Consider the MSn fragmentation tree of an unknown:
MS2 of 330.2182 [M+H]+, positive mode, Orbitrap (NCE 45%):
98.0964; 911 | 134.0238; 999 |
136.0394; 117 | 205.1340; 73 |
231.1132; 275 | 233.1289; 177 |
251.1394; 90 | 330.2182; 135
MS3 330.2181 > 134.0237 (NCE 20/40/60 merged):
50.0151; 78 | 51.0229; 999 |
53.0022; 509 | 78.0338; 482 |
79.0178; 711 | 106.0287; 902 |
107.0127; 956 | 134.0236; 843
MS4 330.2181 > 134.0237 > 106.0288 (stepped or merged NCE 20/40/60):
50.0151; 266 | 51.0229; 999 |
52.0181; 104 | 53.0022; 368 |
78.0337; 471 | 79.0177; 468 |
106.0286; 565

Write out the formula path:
C19H28N3O2+ -(C12H24N2)-> C7H4NO2+ -(CO)-> C6H4NO+
{"formula": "C19H27N3O2", "smiles": "O=C(c1cncc(C(=O)N2CCCCCC2)c1)N1CCCCCC1"}
